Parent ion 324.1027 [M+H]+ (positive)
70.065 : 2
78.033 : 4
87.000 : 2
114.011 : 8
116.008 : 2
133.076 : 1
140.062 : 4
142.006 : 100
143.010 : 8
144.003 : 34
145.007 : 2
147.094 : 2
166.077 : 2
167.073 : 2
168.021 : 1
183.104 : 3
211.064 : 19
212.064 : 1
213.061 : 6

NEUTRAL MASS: 323.0949
CANDIDATE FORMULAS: C12H22NO5PS (-0.6 ppm), C14H15ClFN5O (+1.6 ppm), C14H18ClN5S (-5.3 ppm), C8H17ClF3N5O3 (-5.5 ppm), C12H19FNO6P (+6.3 ppm); 63 CHNOPSFCl formulas within 10 ppm
FORMULA: C14H15ClFN5O
SMILES: O=C(c1cc(Cl)cn1C)N1CCN(c2cc(F)ncn2)CC1
INSTRUMENT: Bruker timsTOF Pro 2
COLLISION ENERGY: 40 eV
CCS: 179.8
